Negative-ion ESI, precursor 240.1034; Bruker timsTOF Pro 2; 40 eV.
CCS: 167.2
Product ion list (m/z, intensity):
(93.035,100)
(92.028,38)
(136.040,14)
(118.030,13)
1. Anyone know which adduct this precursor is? [M-H]-
2. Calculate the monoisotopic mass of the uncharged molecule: 241.1103
3. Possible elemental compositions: C15H15NO2 (+1.6 ppm), C10H18F3NS (-2.2 ppm), C8H12FN7O (+8.0 ppm); 14 CHNOPSFCl formulas within 10 ppm
4. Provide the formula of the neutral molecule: C15H15NO2
5. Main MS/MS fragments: 136.040 C7H6NO2-, 118.030 C7H4NO-, 93.035 C6H5O-, 92.028 C6H4O-
6. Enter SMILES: Cc1ccc(CNC(=O)c2cccc(O)c2)cc1
